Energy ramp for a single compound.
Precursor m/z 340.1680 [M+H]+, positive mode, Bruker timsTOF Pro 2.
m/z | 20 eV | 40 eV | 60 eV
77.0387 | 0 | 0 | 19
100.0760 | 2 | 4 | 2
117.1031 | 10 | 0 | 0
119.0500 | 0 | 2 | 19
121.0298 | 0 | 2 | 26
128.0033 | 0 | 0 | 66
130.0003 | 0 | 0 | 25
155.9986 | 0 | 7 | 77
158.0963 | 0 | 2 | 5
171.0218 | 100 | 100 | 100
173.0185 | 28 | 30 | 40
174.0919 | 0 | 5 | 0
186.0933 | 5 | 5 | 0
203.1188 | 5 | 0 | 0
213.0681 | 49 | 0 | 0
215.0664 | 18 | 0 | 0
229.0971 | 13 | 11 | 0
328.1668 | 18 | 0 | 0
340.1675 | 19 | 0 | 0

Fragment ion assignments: 328.1668 C17H27ClNO3+; 213.0681 C11H14ClO2+; 171.0218 C8H8ClO2+; 155.9986 C7H5ClO2+; 128.0033 C6H5ClO+; 121.0298 C7H5O2+; 119.0500 C8H7O+; 77.0387 C6H5+. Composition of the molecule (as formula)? C18H26ClNO3. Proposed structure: CCCOc1c(Cl)cc(CN2CC(C3CCOC3)C2)cc1OC.
